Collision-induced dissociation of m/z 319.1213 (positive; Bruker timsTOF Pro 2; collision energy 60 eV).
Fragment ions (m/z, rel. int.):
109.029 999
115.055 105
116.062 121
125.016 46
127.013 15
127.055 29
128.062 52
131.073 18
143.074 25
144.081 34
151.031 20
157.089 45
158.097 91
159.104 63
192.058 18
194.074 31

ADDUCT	[M+H]+
PRECURSOR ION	C17H20ClN2O2+
FRAGMENTS	116.062 C9H8+; 115.055 C9H7+; 109.029 C6H5O2+
FORMULA	C17H19ClN2O2
RDBE	9
GROUPS	amide; tertiary amine; benzene ring; pyrrolidine; furan; aryl chloride
SMILES	N(C(=O)c1ccoc1C)C1CCN(C)C1c1ccc(Cl)cc1
NAME	N-[2-(4-chlorophenyl)-1-methylpyrrolidin-3-yl]-2-methylfuran-3-carboxamide
